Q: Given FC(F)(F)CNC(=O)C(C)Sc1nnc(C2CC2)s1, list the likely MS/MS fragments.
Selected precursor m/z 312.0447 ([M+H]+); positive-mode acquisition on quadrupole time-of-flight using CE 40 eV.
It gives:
#1 {68.0500, 100} = C4H6N+
#2 {106.0104, 93} = C3H2F2NO+
#3 {109.0768, 76}
#4 {185.0211, 56}
#5 {126.0169, 44} = C3H3F3NO+
#6 {126.0530, 40} = C4H7F3N+
#7 {137.0713, 36}
#8 {69.0340, 30} = C4H5O+
#9 {159.0052, 20}
#10 {125.0174, 18}
#11 {127.0332, 16}
#12 {213.0150, 15} = C8H9N2OS2+
CCS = 164.3
